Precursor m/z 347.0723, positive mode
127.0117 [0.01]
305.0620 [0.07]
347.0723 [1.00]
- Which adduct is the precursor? [M+H]+
- Predicted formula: C16H15ClN4OS
- Determine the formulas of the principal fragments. 305.0620 C14H14ClN4S+
- Functional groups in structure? ketone; thioether; benzene ring; pyrazole; aryl chloride
- SMILES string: CC(=O)CSc1nnc(C)c2c(C)n(-c3ccccc3Cl)nc12
- Instrument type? Orbitrap ID-X
- Energy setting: NCE 20%
